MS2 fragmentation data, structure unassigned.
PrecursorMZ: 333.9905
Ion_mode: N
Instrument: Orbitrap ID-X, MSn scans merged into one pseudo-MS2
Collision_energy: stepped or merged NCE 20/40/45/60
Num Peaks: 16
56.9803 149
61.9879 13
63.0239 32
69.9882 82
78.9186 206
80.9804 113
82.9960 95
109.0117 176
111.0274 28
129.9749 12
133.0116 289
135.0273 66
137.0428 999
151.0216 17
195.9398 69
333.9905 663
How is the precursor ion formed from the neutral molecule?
[M-H]-
Neutral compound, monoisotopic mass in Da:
334.9979
m/z 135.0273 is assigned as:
C8H7S-
Proposed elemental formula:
C15H14BrNOS
Count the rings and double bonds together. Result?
9
Structure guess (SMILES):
O=C(Nc1ccc(Br)cc1)c1cc2c(s1)CCCC2
